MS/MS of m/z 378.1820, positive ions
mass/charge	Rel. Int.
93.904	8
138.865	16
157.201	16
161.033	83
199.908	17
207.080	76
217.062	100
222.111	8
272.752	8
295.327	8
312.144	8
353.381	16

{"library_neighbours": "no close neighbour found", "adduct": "[M+H-NH3]+", "formula": "C22H26N4O3", "fragments": "217.062 C11H9N2O3+", "smiles": "CCn1c(=O)[nH]c2cc(C(=O)NCC(N)c3ccc(C(C)C)cc3)ccc2c1=O", "instrument": "Bruker timsTOF Pro 2", "collision_energy": "40 eV", "ccs": "214.1"}
